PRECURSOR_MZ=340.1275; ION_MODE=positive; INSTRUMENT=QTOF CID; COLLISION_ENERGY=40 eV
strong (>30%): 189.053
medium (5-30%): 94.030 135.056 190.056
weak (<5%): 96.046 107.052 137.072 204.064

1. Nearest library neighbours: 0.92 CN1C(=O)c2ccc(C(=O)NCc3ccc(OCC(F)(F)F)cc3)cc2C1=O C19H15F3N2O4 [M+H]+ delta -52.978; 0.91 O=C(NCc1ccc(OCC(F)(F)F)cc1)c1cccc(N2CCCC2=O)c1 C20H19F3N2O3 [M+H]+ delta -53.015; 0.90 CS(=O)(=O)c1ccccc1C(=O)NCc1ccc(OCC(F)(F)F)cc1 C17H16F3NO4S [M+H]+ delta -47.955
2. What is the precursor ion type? [M+H]+
3. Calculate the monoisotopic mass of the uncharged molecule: 339.1195
4. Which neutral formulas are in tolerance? C17H20F2NO2P (+0.7 ppm), C16H16F3N3O2 (+2.2 ppm), C19H15F2N3O (+5.6 ppm), C12H23FN3O3PS (+6.0 ppm), C13H17N5O6 (+6.9 ppm); 64 CHNOPSFCl formulas within 10 ppm
5. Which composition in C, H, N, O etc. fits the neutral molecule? C16H16F3N3O2
6. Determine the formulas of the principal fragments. 189.053 C9H8F3O+
7. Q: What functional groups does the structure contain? amide, benzene ring, pyrimidine, trifluoromethyl
8. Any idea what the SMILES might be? Cc1ncc(C(=O)NCc2ccc(OCC(F)(F)F)cc2)c(C)n1
9. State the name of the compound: 2,4-dimethyl-N-{[4-(2,2,2-trifluoroethoxy)phenyl]methyl}pyrimidine-5-carboxamide
